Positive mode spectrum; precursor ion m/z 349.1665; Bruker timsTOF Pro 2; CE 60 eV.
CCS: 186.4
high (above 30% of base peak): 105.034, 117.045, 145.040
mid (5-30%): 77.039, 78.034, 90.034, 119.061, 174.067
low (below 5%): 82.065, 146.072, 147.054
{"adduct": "[M+H]+", "diagnostic_ions": "105.034 = benzoyl; 77.039 = phenyl", "formula": "C20H20N4O2", "rdbe": "13", "smiles": "O=C(NC1CCN(C(=O)c2cnc3ccccn23)CC1)c1ccccc1"}
